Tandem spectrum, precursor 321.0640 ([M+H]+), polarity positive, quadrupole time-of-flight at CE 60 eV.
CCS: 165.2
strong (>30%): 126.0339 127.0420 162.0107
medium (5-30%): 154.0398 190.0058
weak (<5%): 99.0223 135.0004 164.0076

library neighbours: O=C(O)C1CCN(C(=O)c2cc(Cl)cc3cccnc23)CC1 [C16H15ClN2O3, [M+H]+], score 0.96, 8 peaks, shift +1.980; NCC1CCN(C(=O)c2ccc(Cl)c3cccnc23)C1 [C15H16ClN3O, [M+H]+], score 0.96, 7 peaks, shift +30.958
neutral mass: 320.0564
formula: C15H13ClN2O4
precursor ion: C15H14ClN2O4+
fragments: 190.0058 C10H5ClNO+, 162.0107 C9H5ClN+, 127.0420 C9H5N+, 126.0339 C9H4N+
smiles: c1cnc2c(C(=O)N3CCOC(C(=O)O)C3)ccc(Cl)c2c1
